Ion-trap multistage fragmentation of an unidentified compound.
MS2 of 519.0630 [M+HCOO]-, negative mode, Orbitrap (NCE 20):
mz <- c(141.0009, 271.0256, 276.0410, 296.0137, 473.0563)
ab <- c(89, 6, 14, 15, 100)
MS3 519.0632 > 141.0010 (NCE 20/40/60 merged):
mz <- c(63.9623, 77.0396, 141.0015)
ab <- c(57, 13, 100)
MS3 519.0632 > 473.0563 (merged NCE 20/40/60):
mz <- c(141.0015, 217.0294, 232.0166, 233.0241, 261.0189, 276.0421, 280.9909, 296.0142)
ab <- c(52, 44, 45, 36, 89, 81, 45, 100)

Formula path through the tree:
C23H20ClN2O8S- -(C17H15ClN2O6)-> C6H5O2S-
C23H20ClN2O8S- -(CH2O2)-> C22H18ClN2O6S-
{"formula": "C22H19ClN2O6S", "smiles": "COc1ccc(Cl)cc1N(CC(=O)Nc1ccc2c(c1)OCO2)S(=O)(=O)c1ccccc1"}
